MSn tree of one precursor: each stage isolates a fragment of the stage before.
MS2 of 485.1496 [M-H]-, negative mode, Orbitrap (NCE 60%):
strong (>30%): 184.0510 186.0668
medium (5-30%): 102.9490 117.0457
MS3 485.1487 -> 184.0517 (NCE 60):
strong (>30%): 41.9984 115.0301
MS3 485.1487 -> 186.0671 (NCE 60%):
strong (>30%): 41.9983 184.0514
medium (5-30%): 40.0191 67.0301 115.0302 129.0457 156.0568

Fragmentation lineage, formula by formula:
C26H22ClN6O2- -(C16H14ClN3O)-> C10H8N3O-
formula	C26H23ClN6O2
class	Anilides
smiles	O=C(Nc1ccc(C2=NCCN2)cc1)c1ccc(C(=O)Nc2ccc(C3=NCCN3)cc2)c(Cl)c1
name	Wander
